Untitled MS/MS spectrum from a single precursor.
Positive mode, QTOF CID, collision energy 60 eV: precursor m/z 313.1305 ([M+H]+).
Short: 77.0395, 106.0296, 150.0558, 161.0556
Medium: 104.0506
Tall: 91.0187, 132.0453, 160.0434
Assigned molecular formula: C16H16N4O3. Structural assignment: Cc1nc2cc(C(=O)NC3CC(O)C3n3cccn3)ccc2o1.
